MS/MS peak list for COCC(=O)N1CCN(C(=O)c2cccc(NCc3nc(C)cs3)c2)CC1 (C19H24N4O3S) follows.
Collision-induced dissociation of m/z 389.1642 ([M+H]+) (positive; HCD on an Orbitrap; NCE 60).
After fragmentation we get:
112.0215 100
203.0638 66
118.0650 26
231.0588 25
162.0372 23
72.0027 23
170.0839 20
113.0293 20
